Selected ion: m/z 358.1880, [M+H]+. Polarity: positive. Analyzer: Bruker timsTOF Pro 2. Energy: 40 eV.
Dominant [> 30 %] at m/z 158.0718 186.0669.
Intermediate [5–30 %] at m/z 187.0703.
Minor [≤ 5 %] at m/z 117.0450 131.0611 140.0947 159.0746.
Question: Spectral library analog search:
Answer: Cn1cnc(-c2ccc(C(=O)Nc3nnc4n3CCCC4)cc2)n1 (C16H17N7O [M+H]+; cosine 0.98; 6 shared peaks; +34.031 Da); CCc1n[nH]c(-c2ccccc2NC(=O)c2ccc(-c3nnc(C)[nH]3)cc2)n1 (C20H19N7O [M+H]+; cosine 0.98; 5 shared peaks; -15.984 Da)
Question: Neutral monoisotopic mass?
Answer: 357.1801
Question: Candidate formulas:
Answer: C15H32FNO3S2 (-0.1 ppm), C18H23N5O3 (+1.8 ppm), C16H30F3NS2 (+9.9 ppm); 46 CHNOPSFCl formulas within 10 ppm
Question: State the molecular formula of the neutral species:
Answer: C18H23N5O3
Question: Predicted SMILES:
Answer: COCCN1CCCN(C(=O)c2ccc(-c3ncn(C)n3)cc2)CC1=O
